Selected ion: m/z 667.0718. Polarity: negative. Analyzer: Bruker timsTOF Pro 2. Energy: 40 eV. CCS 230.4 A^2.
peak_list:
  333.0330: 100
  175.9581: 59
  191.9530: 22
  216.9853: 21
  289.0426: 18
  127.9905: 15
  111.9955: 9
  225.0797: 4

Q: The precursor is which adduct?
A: [2M-H]-
Q: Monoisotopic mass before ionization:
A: 334.0390
Q: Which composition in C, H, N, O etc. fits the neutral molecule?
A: C12H15ClN2O5S
Q: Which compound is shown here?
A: 4-[(5-chloropyridin-3-yl)sulfonyl]-6,6-dimethylmorpholine-3-carboxylic acid
Q: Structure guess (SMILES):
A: CC1(C)CN(S(=O)(=O)c2cncc(Cl)c2)C(C(=O)O)CO1
